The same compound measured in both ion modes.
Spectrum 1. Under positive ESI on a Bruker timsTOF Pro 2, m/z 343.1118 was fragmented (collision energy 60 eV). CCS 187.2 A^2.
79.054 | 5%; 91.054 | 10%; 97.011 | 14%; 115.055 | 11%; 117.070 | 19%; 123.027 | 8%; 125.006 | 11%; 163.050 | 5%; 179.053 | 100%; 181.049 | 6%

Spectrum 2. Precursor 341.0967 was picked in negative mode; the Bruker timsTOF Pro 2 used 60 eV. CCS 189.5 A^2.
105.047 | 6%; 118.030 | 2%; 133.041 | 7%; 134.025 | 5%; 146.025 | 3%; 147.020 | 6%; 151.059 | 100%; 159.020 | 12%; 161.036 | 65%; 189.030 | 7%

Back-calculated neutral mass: 342.1045 from 343.1118 as [M+H]+; 342.1040 from 341.0967 as [M-H]-.
formula: C18H18N2O3S
fragments: from the [M+H]+ precursor, 179.053 C10H11OS+; 125.006 C6H5OS+; 123.027 C7H7S+; 97.011 C5H5S+; 91.054 C7H7+
smiles: c12cc(NC(=O)c3cc4c(s3)CCCCC4)ccc1OCC(=O)N2
